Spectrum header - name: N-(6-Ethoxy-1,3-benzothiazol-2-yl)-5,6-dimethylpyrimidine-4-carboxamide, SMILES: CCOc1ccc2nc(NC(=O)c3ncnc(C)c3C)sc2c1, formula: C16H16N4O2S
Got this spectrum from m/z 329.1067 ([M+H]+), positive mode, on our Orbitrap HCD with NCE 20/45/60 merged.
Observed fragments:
53.038 70
66.033 615
80.049 122
107.060 587 C6H7N2+
109.076 127 C6H9N2+
153.065 32
193.006 36 C8H5N2O2S+
221.038 48 C10H9N2O2S+
311.096 35 C16H15N4OS+
329.106 999 C16H17N4O2S+
